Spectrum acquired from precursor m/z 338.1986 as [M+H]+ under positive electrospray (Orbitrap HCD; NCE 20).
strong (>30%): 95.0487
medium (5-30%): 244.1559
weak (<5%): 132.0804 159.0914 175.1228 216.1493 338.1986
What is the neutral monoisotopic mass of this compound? 337.1903. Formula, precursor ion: C19H24N5O+. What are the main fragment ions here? 244.1559 C13H18N5+, 95.0487 C6H7O+. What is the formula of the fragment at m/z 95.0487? C6H7O+. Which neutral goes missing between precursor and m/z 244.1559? C6H6O. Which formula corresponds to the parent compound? C19H23N5O. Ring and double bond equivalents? 11. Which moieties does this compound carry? tertiary amine, aniline nitrogen, benzene ring, piperazine, furan. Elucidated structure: Cc1ccc(Cn2cc(CN3CCN(c4ccccc4)CC3)nn2)o1. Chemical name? 1-({1-[(5-methylfuran-2-yl)methyl]-1H-1,2,3-triazol-4-yl}methyl)-4-phenylpiperazine.
